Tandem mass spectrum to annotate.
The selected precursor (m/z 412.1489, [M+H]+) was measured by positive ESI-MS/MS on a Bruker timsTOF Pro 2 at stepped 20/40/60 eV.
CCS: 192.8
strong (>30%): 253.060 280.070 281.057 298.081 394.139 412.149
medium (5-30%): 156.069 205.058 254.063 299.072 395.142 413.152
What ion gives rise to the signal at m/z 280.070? C13H9F3N3O+. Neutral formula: C19H20F3N3O4. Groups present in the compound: amide; alcohol; benzene ring; trifluoromethyl. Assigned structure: c1cc(-n2nc(C(=O)NC3(CCO)CCOC3)c(=O)cc2C)cc(C(F)(F)F)c1.
